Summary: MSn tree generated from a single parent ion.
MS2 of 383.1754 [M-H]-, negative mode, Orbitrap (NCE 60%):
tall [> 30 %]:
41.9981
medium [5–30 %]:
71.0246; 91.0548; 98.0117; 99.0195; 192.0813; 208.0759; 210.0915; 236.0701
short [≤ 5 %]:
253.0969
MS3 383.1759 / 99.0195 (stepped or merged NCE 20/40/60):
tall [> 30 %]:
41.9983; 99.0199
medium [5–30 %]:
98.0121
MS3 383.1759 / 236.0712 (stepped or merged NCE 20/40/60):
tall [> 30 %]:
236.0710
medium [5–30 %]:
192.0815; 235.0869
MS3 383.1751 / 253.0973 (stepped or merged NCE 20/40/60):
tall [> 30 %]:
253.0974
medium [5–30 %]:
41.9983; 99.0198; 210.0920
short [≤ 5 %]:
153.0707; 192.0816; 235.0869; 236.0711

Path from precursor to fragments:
C25H23N2O2-, minus C22H20 gives C3H3N2O2-
C25H23N2O2-, minus C10H13N gives C15H10NO2-
C25H23N2O2-, minus C10H10 gives C15H13N2O2-
1. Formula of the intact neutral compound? C25H24N2O2
2. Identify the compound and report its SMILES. O=C(CNC(=O)c1ccc(-c2ccccc2)cc1)NC1CCCc2ccccc21
